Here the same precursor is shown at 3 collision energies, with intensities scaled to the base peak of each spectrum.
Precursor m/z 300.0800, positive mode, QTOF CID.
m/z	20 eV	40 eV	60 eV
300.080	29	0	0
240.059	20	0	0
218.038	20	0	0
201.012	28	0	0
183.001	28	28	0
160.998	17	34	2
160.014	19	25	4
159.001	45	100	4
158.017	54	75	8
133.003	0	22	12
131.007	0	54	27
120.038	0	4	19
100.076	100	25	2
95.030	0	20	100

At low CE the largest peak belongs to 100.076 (C5H10NO+); by high CE, 95.030 (C6H4F+) is largest.
Adduct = [M+H]+
Fragments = 240.059 C12H12ClFNO+, 218.038 C9H10ClFNO2+, 201.012 C9H7ClFO2+, 183.001 C9H5ClFO+, 158.017 C7H6ClFN+, 131.007 C6H5ClF+, 120.038 C8H5F+, 100.076 C5H10NO+
Formula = C14H15ClFNO3
Smiles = C=CCCC(=O)NC(CC(=O)O)c1ccc(Cl)c(F)c1
